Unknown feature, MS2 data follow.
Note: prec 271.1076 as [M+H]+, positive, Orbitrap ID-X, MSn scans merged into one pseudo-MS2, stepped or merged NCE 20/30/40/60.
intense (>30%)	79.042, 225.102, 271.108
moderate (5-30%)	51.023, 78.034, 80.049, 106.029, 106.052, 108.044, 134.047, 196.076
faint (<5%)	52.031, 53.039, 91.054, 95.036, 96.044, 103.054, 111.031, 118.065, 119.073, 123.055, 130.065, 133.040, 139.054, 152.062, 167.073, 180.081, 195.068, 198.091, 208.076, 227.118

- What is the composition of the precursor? C15H15N2O3+
- Observed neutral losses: CH2O2 (formic acid (or H2O + CO)) to 225.102
- Which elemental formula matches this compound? C15H14N2O3
- Note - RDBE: 10
- Key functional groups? carboxylic acid; amide; benzene ring; pyridine
- Identify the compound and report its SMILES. O=C(NC(Cc1ccccc1)C(=O)O)c1cccnc1
- Proposed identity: 3-phenyl-2-[(pyridin-3-yl)formamido]propanoic acid
